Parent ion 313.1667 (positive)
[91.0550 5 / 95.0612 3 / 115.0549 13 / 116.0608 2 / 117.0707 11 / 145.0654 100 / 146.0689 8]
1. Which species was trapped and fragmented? [M+H]+
2. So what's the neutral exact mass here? 312.1586
3. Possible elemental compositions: C17H20N4O2 (+2.6 ppm), C16H25ClN2O2 (-3.3 ppm), C17H28OS2 (+4.1 ppm), C12H20F4N4O (+6.7 ppm), C11H25ClN4O4 (+9.6 ppm); 31 CHNOPSFCl formulas within 10 ppm
4. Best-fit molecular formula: C17H20N4O2
5. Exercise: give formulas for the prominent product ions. 145.0654 C10H9O+; 117.0707 C9H9+; 115.0549 C9H7+
6. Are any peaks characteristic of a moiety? 91.0550 = benzyl/tropylium
7. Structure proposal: CNC(=O)C(Cc1c[nH]cn1)NC(=O)c1cccc(C2CC2)c1
8. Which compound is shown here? (2S)-2-[(3-cyclopropylphenyl)formamido]-3-(1H-imidazol-4-yl)-N-methylpropanamide
9. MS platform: Bruker timsTOF Pro 2
10. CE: 40 eV
11. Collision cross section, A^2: 183.4
